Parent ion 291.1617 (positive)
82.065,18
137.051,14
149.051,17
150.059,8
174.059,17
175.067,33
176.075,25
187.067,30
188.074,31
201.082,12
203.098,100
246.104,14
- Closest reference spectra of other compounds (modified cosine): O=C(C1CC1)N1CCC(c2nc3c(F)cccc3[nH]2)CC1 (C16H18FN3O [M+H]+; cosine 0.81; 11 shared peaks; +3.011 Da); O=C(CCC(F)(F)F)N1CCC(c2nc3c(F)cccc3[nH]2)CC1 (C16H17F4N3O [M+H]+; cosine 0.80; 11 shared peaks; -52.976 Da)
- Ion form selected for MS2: [M+H]+
- Neutral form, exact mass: 290.1543
- Formulas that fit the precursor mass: C15H19FN4O (+0.5 ppm), C17H23ClN2 (-1.9 ppm), C10H19F5N4 (+4.9 ppm); 8 CHNOPSFCl formulas within 5 ppm
- What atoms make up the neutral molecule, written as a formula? C15H19FN4O
- Give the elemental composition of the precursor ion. C15H20FN4O+
- For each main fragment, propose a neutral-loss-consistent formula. 203.098 C12H12FN2+; 188.074 C11H9FN2+; 187.067 C11H8FN2+; 176.075 C10H9FN2+; 175.067 C10H8FN2+
- Which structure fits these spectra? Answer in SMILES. C1(c2nc3c(F)cccc3[nH]2)CCN(C(=O)NCC)CC1
- MS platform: Orbitrap ID-X
- Which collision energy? NCE 60
